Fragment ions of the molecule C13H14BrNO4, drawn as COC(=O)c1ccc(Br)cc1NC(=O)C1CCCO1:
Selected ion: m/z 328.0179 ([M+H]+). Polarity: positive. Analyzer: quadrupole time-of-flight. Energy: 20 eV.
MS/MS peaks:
**High, 30-100%** 71.050 [C4H7O+],295.992 [C12H11BrNO3+]
**Mid, 5-30%** 197.955 [C7H5BrNO+],229.982 [C8H9BrNO2+]
CCS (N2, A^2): 163.7
